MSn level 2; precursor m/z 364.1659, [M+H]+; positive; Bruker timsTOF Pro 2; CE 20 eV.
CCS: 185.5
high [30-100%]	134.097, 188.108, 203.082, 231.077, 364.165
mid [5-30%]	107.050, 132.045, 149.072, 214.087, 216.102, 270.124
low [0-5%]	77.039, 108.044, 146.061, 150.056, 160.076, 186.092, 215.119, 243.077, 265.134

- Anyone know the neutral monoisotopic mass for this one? 363.1583
- Formulas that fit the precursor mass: C21H21N3O3 (+0.9 ppm), C9H21F4N9S (+2.6 ppm), C21H24ClF2N (+5.8 ppm), C13H22FN5O6 (+8.8 ppm), C9H27ClN7O4P (+9.8 ppm); 70 CHNOPSFCl formulas within 10 ppm
- Anyone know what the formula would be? C21H21N3O3
- Top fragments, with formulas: 231.077 C12H11N2O3+, 203.082 C11H11N2O2+, 188.108 C12H14NO+, 149.072 C8H9N2O+, 134.097 C9H12N+
- Predicted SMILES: CCc1ccc(N2CC(c3nc(COc4ccccc4)no3)CC2=O)cc1
